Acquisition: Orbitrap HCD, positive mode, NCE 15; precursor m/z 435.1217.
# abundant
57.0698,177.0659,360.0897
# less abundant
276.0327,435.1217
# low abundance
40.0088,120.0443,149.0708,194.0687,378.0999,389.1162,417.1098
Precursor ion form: [M+H]+
Formula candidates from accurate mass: C17H26ClF3O5S (+0.6 ppm), C23H18F4O4 (+0.7 ppm), C20H22N2O7S (-0.8 ppm), C13H25ClF5N2O4P (-3.8 ppm); 141 CHNOPSFCl formulas within 5 ppm
Deduce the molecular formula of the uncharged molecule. C20H22N2O7S
From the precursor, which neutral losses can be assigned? C2H5NO2 (glycine) to 360.0897
Unsaturation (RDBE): 11
What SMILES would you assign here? CC(C)(C)C(=O)Oc1ccc(S(=O)(=O)Nc2ccccc2C(=O)NCC(=O)O)cc1
Chemical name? Sivelestat
